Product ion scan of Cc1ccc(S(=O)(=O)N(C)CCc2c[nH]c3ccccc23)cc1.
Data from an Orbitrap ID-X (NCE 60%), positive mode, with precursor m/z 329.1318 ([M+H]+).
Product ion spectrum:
• 144.0802	100 [C10H10N+]
• 117.0693	12
• 143.0725	7 [C10H9N+]
• 115.0538	3 [C9H7+]
• 155.0598	3 [C10H7N2+]
• 91.0538	2 [C7H7+]
